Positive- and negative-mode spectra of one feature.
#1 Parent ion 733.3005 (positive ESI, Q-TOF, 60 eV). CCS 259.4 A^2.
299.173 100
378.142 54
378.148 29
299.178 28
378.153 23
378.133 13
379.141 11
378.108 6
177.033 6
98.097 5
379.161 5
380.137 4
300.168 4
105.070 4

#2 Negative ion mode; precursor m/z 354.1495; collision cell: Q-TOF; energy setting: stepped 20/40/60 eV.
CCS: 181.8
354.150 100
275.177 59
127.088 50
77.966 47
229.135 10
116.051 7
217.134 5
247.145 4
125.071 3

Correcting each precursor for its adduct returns 355.1556 from 733.3005 as [2M+Na]+; 355.1568 from 354.1495 as [M-H]-.
Formula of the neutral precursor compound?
C16H25N3O4S
Assign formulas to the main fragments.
from the [M-H]- precursor, 275.177 C16H23N2O2-, 229.135 C14H17N2O-, 127.088 C6H11N2O-, 116.051 C8H6N-, 77.966 NO2S-
Connectivity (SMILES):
CCOCc1ccccc1CNC(=O)C1CCN(S(N)(=O)=O)CC1
